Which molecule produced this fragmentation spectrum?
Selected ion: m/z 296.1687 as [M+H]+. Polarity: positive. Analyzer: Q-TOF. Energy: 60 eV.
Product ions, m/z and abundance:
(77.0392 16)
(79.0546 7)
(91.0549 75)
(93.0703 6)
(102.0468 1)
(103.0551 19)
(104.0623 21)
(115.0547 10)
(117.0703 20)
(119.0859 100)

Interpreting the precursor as [M+H]+ gives M = 296.1687 - 1.0073, i.e. 295.1614 Da.
Mass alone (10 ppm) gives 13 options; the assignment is C16H25NO2S, error +2.8 ppm, RDBE 5.
Sub-formulas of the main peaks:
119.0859 C9H11+, loss of C7H15NO2S
117.0703 C9H9+, loss of C7H17NO2S
104.0623 C8H8+, loss of C8H18NO2S
103.0551 C8H7+, loss of C8H19NO2S
91.0549 C7H7+, loss of C9H19NO2S; benzyl/tropylium
Give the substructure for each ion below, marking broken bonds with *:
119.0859 *Cc1cc(C)ccc1C
117.0703 *Cc1cc(C)ccc1C
104.0623 *c1cc(C)ccc1C
103.0551 *c1cc(C)ccc1C
The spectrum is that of N-tert-butyl-2-[(2,5-dimethylphenyl)methanesulfinyl]propanamide, C16H25NO2S, SMILES Cc1ccc(C)c(CS(=O)C(C)C(=O)NC(C)(C)C)c1.
